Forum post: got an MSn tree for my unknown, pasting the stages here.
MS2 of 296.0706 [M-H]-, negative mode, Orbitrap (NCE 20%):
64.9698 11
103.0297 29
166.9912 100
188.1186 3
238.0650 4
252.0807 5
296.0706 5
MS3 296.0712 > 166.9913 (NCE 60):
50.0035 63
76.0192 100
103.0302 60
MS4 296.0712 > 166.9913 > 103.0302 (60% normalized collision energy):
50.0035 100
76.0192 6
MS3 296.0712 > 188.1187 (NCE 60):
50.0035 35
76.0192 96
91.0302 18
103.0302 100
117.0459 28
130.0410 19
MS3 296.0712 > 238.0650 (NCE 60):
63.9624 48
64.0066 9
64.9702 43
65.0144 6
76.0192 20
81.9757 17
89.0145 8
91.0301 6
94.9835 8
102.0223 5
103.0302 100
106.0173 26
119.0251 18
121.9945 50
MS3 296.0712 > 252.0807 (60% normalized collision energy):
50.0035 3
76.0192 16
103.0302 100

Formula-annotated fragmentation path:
C12H14N3O4S- -(C6H11NO2)-> C6H3N2O2S- -(O2S)-> C6H3N2-
C12H14N3O4S- -(C2H2O2)-> C10H12N3O2S-
C12H14N3O4S- -(CO2)-> C11H14N3O2S-
What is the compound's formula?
C12H15N3O4S
Output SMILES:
CC(C)CN(CC(=O)O)S(=O)(=O)c1cncc(C#N)c1
